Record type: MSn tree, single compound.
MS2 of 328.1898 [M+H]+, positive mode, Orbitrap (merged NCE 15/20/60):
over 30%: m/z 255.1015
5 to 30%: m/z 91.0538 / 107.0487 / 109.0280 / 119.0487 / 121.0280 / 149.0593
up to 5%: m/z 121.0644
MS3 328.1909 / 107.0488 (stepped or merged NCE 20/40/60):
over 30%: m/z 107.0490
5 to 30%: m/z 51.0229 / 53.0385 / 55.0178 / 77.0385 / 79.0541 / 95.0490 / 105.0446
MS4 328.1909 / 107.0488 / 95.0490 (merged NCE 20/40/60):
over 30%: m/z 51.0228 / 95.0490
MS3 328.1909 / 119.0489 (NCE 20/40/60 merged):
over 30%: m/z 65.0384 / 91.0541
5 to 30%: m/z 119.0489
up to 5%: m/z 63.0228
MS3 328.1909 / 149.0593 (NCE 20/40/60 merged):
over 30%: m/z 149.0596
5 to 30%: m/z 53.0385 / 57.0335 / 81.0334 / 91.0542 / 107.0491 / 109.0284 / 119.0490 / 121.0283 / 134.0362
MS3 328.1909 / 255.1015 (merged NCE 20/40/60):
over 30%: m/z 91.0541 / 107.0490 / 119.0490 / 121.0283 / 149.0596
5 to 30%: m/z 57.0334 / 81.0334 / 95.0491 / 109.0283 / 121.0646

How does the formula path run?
C20H26NO3+, minus C13H19NO2 gives C7H7O+, minus C gives C6H7O+
C20H26NO3+, minus C12H19NO2 gives C8H7O+
C20H26NO3+, minus C11H17NO gives C9H9O2+
C20H26NO3+, minus C4H11N gives C16H15O3+
formula	C20H25NO3
smiles	CC(C)(C)NCc1ccc(OCC2COc3ccccc3O2)cc1
name	N-(tert-butyl)-N-[4-(2,3-dihydro-1,4-benzodioxin-2-ylmethoxy)benzyl]amine
